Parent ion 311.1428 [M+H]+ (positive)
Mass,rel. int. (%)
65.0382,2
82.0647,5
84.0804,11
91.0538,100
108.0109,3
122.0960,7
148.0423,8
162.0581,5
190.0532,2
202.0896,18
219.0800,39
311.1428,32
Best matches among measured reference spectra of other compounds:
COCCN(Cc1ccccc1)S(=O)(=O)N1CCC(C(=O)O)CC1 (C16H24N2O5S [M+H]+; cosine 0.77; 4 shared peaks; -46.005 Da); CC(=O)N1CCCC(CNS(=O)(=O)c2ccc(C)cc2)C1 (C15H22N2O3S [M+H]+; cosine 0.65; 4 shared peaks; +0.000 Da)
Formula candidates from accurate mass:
C15H22N2O3S (+1.3 ppm), C13H27O4PS (-4.0 ppm), C9H23N6O2PS (+4.6 ppm); 21 CHNOPSFCl formulas within 5 ppm
Suggest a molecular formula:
C15H22N2O3S
Predicted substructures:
amide, sulfonamide, benzene ring, piperidine
Structure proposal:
CN(Cc1ccccc1)C(=O)C1CCN(S(C)(=O)=O)CC1
Putative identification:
N-benzyl-N-methyl-1-(methylsulfonyl)-4-piperidinecarboxamide
MS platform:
Orbitrap ID-X
CE:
NCE 15/20/30/60 merged
